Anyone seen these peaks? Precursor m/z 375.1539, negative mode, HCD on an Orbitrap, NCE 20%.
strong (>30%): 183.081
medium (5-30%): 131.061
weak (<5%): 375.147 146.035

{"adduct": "[M-H]-", "formula": "C23H24N2OS", "smiles": "Cc1ccccc1NC(S)=NCCOc1ccccc1Cc1ccccc1"}
